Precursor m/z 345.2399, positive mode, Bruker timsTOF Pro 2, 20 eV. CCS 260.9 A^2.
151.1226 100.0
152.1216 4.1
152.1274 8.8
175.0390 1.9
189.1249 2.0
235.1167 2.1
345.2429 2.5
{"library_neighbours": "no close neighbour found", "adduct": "[M+H]+", "neutral_mass": "344.2325", "formula": "C18H28N6O", "smiles": "C(C)c1nn(C)c(CC)c1CN1CCN(c2cncc(OC)n2)CC1"}
